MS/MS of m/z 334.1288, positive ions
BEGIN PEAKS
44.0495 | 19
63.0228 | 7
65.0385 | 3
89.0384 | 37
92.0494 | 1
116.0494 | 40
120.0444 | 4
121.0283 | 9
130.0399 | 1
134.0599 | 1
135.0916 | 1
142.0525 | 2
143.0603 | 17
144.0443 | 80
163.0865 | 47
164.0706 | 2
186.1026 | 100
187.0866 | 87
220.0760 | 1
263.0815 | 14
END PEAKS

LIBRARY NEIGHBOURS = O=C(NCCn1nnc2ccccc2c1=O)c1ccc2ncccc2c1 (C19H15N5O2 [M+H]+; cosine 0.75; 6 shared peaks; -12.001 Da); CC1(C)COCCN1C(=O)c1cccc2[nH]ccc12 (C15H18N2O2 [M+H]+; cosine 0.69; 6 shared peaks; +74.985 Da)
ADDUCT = [M+H]+
NEUTRAL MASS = 333.1226
FORMULA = C18H15N5O2
PRECURSOR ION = C18H16N5O2+
SMILES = O=C(NCCn1nnc2ccccc2c1=O)c1c[nH]c2ccccc12
INSTRUMENT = Orbitrap ID-X, MSn scans merged into one pseudo-MS2
COLLISION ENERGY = merged NCE 15/20/40/60
